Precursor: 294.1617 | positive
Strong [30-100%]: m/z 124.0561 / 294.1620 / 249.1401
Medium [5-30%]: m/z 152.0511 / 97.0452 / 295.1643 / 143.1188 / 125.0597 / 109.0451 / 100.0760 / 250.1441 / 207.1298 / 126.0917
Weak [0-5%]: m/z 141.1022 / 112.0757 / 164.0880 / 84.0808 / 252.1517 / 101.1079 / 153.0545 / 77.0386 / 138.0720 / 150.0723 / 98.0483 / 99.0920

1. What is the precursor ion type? [M+H]+
2. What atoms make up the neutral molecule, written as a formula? C15H20FN3O2
3. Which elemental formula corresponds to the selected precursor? C15H21FN3O2+
4. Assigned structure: CC(=O)N1CCCN(C(C(N)=O)c2ccc(F)cc2)CC1
5. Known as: 2-(4-acetyl-1,4-diazepan-1-yl)-2-(4-fluorophenyl)acetamide
6. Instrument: Bruker timsTOF Pro 2
7. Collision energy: 20/40/60 eV combined
8. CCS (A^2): 164.3
